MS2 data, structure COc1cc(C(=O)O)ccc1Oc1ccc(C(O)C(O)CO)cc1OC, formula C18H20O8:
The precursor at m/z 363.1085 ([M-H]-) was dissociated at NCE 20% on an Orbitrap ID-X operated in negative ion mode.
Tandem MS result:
MZ	Height %
123.0451	3
150.0323	2
152.0114	3
165.0555	66
167.0348	100
195.0656	79
256.0729	3
315.0854	52
363.1052	3
